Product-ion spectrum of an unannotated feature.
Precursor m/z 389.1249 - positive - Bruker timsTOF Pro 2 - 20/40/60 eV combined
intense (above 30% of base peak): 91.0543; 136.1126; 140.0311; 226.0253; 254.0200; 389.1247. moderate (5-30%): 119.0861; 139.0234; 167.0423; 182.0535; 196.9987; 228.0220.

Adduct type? [M+H]+. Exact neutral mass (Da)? 388.1169. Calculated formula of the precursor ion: C19H19F2N4OS+. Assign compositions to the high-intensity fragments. 226.0253 C9H6F2N3S+; 136.1126 C9H14N+; 91.0543 C7H7+. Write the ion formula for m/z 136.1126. C9H14N+. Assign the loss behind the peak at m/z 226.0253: C10H13NO. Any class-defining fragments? 91.0543 = benzyl/tropylium. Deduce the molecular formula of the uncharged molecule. C19H18F2N4OS. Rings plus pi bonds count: 12. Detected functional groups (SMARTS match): amide; thioether; benzene ring; aryl fluoride. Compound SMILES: O=C(CSc1n[nH]c(-c2cc(F)cc(F)c2)n1)NCCCc1ccccc1.
